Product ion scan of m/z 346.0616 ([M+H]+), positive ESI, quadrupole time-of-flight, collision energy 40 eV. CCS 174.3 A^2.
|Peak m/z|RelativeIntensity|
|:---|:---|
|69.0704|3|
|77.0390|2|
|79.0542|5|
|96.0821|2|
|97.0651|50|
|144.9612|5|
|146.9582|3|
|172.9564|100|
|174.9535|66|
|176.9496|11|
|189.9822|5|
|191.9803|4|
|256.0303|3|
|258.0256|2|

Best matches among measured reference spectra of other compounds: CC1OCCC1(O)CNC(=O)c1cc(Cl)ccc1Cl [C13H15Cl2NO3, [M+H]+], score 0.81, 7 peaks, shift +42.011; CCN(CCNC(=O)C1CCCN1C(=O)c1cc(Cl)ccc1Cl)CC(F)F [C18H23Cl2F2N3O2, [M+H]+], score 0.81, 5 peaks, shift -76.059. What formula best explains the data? C15H17Cl2NO4. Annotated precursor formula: C15H18Cl2NO4+. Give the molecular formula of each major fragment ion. 189.9822 C7H6Cl2NO+; 172.9564 C7H3Cl2O+; 97.0651 C6H9O+. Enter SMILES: COC(=O)C1(CNC(=O)c2cc(Cl)ccc2Cl)CCOCC1.
